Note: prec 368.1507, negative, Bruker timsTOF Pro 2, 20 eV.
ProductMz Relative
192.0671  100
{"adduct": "[M-H]-", "neutral_mass": "369.1576", "candidate_formulas": "C21H23NO5 (+1.0 ppm), C14H26ClF2N5S (+3.9 ppm), C17H24F5NS (+8.2 ppm), C15H21F2N7S (+8.8 ppm); 66 CHNOPSFCl formulas within 10 ppm", "formula": "C21H23NO5", "fragments": "192.0671 C10H10NO3-", "smiles": "CCC(CNC(=O)c1ccc2c(c1)OCCCO2)(C(=O)O)c1ccccc1", "name": "2-{[(3,4-dihydro-2H-1,5-benzodioxepin-7-yl)formamido]methyl}-2-phenylbutanoic acid"}
